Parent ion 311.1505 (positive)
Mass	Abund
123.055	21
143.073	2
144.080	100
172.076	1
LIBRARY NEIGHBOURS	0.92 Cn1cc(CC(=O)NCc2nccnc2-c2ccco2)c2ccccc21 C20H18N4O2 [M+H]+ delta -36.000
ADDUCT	[M+H]+
CANDIDATE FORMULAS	C8H20FN8O2P (+0.4 ppm), C17H18N4O2 (+0.8 ppm), C10H18N10S (-1.4 ppm); 16 CHNOPSFCl formulas within 5 ppm
FORMULA	C17H18N4O2
SMILES	Cn1cc(CC(=O)NCCn2ncccc2=O)c2ccccc21
INSTRUMENT	Orbitrap ID-X
COLLISION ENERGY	NCE 60
